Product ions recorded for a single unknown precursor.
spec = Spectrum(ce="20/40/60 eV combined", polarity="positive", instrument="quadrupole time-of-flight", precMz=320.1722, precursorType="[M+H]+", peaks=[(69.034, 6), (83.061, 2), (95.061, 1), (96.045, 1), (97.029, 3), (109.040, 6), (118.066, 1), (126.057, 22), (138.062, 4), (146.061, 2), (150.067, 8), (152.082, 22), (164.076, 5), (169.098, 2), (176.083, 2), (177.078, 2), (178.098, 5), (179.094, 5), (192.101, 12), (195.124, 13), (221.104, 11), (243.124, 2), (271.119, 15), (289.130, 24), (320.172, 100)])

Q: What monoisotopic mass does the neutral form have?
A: 319.1644
Q: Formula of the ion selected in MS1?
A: C15H22N5O3+
Q: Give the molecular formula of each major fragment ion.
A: 289.130 C14H17N4O3+, 271.119 C14H15N4O2+, 152.082 C7H10N3O+
Q: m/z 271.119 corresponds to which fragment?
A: C14H15N4O2+
Q: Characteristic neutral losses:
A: CH5N (methylamine) to 289.130
Q: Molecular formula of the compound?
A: C15H21N5O3
Q: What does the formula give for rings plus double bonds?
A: 8
Q: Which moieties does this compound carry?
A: amide; methoxy; aniline nitrogen; piperazine; pyrimidine
Q: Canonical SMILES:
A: C1CC1(C(=O)NC)C(=O)N1CCN(c2nccc(OC)n2)CC1
